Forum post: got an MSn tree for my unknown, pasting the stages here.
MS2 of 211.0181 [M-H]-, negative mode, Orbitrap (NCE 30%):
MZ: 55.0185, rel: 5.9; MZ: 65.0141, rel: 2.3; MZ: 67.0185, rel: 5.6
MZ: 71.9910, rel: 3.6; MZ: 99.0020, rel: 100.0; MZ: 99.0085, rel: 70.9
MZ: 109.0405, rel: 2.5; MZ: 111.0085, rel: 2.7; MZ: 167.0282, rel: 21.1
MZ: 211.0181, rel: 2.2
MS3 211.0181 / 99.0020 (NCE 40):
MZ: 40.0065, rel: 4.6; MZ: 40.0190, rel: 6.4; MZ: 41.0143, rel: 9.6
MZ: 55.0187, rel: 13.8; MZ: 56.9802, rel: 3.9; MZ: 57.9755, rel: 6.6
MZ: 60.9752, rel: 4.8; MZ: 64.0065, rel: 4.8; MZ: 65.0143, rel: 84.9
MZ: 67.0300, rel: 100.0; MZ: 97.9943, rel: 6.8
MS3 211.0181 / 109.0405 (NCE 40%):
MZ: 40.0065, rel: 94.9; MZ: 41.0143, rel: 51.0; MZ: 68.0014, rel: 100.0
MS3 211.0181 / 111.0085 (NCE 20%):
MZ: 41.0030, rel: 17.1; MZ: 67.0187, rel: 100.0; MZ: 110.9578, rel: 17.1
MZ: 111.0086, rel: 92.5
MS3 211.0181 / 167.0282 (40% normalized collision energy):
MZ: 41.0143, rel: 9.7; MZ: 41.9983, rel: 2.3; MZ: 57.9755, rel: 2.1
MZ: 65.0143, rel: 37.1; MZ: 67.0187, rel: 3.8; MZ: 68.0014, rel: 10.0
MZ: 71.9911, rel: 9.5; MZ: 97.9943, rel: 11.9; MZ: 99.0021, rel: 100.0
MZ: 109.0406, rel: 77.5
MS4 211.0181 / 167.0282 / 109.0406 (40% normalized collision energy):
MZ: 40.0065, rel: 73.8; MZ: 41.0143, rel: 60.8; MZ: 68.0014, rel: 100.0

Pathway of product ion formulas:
C8H7N2O3S-, minus C5H4O3 gives C3H3N2S-
C8H7N2O3S-, minus C3H4N2S gives C5H3O3-
C8H7N2O3S-, minus CO2 gives C7H7N2OS-, minus C2H2S gives C5H5N2O-
- Formula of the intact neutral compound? C8H8N2O3S
- Give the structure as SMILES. O=C(O)C1CC(=O)N(c2nccs2)C1
